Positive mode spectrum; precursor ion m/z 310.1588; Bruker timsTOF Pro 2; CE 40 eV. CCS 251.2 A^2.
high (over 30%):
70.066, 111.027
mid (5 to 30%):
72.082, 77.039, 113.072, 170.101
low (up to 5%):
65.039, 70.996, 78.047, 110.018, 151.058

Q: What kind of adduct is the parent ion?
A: [M+H]+
Q: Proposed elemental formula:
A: C15H23N3O2S
Q: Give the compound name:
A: (2S)-N2-propyl-N2-[2-(thiophen-2-yl)ethyl]pyrrolidine-1,2-dicarboxamide
Q: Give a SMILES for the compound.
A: CCCN(CCc1cccs1)C(=O)C1CCCN1C(N)=O
